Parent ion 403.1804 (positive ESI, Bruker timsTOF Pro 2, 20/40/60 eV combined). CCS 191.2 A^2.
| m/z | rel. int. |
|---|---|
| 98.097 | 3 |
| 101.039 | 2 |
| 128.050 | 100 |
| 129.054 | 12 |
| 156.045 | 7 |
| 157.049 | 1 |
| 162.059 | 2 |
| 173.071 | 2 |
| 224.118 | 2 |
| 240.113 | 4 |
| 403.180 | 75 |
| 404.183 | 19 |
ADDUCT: [M+H]+
FORMULA: C20H26N4O3S
GROUPS: amide, sulfonamide, benzene ring, pyridine, piperazine
SMILES: O=C(c1ccc2ccccc2n1)N1CCN(S(=O)(=O)N2CCCCCC2)CC1
